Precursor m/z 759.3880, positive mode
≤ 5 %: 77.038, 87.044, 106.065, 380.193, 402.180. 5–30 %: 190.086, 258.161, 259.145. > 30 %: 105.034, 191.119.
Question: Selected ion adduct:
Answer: [2M+H]+
Question: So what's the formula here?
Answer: C22H25N3O3
Question: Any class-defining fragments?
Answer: 105.034 = benzoyl; 77.038 = phenyl
Question: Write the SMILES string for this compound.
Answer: Cc1cc(NC(=O)CCCNC(=O)c2ccccc2)ccc1N1CCCC1=O
Question: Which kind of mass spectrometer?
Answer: Bruker timsTOF Pro 2
Question: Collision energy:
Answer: 60 eV
Question: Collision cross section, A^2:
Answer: 270.1
